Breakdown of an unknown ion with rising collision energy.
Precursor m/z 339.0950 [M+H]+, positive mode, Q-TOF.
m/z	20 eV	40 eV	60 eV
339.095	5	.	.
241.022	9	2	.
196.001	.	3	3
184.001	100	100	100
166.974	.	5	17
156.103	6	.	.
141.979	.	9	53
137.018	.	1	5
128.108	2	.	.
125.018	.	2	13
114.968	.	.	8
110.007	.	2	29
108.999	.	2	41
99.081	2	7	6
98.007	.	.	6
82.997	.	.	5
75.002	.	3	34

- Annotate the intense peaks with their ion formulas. 184.001 C6H6N3S2+, 166.974 C6H3N2S2+
- Neutral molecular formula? C14H18N4O2S2
- 2D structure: CC(C)(C)CC(=O)NCC(=O)Nc1nnc(-c2ccsc2)s1
